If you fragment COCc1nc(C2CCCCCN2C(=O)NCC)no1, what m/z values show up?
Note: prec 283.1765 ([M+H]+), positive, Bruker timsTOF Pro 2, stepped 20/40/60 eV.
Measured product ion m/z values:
# big peaks (>30%)
98.096
# mid-size peaks (5-30%)
212.140 / 169.134
# small peaks (<5%)
238.120 / 81.070
